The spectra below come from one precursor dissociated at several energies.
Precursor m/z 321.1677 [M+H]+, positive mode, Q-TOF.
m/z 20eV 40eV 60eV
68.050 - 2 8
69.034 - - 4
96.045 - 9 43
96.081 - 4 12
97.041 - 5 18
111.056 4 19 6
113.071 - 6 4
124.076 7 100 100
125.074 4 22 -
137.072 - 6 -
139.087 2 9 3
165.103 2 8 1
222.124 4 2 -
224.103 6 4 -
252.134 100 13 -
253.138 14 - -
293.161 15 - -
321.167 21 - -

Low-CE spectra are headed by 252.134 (C12H18N3O3+); high-CE spectra are headed by 124.076 (C7H10NO+).
Note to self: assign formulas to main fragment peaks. 252.134 C12H18N3O3+; 124.076 C7H10NO+; 111.056 C5H7N2O+; 97.041 C4H5N2O+; 96.081 C6H10N+; 96.045 C5H6NO+
Composition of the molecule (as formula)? C14H20N6O3
What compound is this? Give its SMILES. CCn1cc(OC2CN(C(=O)CCn3ccnn3)CC2O)cn1
